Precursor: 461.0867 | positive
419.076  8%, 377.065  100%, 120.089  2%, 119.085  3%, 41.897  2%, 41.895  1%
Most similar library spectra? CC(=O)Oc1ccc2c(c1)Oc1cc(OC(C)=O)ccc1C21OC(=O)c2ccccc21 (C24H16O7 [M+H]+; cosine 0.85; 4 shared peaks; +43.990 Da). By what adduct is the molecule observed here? [M+H]+. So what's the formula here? C25H16O9. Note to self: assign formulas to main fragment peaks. 419.076 C23H15O8+, 377.065 C21H13O7+. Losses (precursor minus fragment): C2H2O (ketene) to 419.076. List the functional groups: carboxylic acid; ester; lactone; benzene ring. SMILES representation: CC(=O)Oc1ccc2c(c1)Oc1cc(OC(C)=O)ccc1C21OC(=O)c2cc(C(=O)O)ccc21. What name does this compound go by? 5-Carboxyfluorescein diacetate. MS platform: Orbitrap ID-X. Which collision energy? 30% (normalized).
